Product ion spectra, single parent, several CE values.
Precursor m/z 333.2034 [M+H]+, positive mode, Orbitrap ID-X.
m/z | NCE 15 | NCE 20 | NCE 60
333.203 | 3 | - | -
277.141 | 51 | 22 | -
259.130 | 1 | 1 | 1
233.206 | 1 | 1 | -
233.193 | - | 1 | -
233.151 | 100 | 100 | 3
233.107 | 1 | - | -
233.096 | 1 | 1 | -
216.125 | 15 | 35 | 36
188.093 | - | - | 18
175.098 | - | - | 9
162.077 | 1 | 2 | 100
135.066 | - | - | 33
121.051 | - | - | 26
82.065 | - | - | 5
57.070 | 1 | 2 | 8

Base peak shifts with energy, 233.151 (C11H17N6+) first, then 162.077 (C7H8N5+) at the top of the ramp.
Question: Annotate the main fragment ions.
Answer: 277.141 C12H17N6O2+, 233.151 C11H17N6+, 216.125 C11H14N5+, 188.093 C9H10N5+, 162.077 C7H8N5+, 135.066 C6H7N4+, 121.051 C5H5N4+
Question: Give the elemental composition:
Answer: C16H24N6O2
Question: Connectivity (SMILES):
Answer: c1cnc(N2CCC(NC(=O)OC(C)(C)C)CC2)c2nnc(C)n12
